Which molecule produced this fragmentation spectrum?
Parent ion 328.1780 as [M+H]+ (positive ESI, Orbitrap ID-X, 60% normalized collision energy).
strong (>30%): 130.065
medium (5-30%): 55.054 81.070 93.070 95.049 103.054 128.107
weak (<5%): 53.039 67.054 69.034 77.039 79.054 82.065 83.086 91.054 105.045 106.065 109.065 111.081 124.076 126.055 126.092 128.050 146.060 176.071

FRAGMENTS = 128.107 C7H14NO+, 95.049 C6H7O+, 55.054 C4H7+
FORMULA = C17H21N5O2
RDBE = 10
SMILES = O=C(NCc1cn(-c2ccccc2)nn1)N1CCC2(CCOC2)C1
